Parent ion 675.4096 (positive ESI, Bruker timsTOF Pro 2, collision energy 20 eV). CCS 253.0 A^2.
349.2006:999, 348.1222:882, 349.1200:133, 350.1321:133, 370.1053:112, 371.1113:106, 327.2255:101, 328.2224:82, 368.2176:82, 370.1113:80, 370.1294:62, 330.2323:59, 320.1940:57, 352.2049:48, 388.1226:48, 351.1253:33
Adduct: [2M+Na]+
Formula: C19H26N4O
